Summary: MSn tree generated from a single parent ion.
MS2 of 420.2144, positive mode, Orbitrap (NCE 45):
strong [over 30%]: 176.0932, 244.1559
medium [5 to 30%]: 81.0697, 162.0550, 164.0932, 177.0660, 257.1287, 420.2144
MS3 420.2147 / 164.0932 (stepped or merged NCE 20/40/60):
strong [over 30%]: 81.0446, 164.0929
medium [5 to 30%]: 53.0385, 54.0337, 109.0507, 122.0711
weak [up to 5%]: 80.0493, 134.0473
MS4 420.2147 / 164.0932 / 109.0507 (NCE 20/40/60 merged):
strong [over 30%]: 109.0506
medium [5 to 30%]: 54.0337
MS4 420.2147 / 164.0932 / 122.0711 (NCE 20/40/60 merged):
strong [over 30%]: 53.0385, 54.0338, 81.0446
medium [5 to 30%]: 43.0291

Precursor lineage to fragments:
C22H26N7O2+, minus C15H16N2O2 gives C7H10N5+, minus C3H5N gives C4H5N4+
C22H26N7O2+, minus C15H16N2O2 gives C7H10N5+, minus CH2N2 gives C6H8N3+
Determine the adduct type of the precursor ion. [M+H]+. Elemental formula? C22H25N7O2. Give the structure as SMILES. COc1ccc2c(=O)n(CC3CCN(c4c(C)c(C)nc5ncnn45)CC3)cnc2c1.
